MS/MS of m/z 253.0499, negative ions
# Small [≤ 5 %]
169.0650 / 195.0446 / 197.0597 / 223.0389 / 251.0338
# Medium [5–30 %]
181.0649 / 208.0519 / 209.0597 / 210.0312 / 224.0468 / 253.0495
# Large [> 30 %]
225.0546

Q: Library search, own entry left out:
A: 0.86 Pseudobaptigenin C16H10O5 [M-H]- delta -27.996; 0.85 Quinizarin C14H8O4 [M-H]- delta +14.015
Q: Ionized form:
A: [M-H]-
Q: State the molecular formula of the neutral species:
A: C15H10O4
Q: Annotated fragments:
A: 225.0546 C14H9O3-; 224.0468 C14H8O3-; 210.0312 C13H6O3-; 209.0597 C14H9O2-; 208.0519 C14H8O2-
Q: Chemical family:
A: Anthracenes
Q: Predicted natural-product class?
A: Polyketides; Polycyclic aromatic polyketides; Anthraquinones and anthrones
Q: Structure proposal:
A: Cc1c(O)cc2c(c1O)C(=O)c1ccccc1C2=O
Q: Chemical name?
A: Rubiadin
Q: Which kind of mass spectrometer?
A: Orbitrap ID-X
Q: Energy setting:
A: 60% (normalized)
